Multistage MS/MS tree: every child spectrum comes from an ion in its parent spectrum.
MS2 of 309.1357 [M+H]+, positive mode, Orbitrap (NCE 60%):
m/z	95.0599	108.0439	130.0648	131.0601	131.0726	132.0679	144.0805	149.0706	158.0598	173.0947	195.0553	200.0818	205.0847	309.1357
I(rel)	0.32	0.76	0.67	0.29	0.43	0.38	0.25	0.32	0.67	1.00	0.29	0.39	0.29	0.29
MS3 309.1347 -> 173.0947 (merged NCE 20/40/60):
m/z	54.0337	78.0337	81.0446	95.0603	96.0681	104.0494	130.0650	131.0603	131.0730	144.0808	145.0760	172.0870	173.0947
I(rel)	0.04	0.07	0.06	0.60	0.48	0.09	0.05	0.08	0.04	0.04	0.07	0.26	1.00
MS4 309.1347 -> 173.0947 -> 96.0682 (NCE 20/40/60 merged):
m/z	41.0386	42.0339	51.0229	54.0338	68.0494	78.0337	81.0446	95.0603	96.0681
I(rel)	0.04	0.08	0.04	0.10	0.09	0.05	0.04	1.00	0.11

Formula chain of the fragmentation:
C17H17N4O2+ -(C7H6NO2)-> C10H11N3+ -(C5H3N)-> C5H8N2+
{"formula": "C17H16N4O2", "name": "6-(3,5-DIMETHYL-1H-PYRAZOL-1-YL)-N-(4-HYDROXYPHENYL)PYRIDINE-3-CARBOXAMIDE", "smiles": "Cc1cc(C)n(-c2ccc(C(=O)Nc3ccc(O)cc3)cn2)n1"}
